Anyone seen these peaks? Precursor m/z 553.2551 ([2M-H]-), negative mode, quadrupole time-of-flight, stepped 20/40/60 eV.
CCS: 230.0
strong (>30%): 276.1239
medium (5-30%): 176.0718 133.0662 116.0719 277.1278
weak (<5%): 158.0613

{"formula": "C15H19NO4", "precursor_ion": "C30H37N2O8-", "fragments": "276.1239 C15H18NO4-; 176.0718 C10H10NO2-; 133.0662 C9H9O-; 116.0719 C5H10NO2-", "smiles": "CC(NC(=O)C1COc2ccccc2C1)C(C)C(=O)O"}
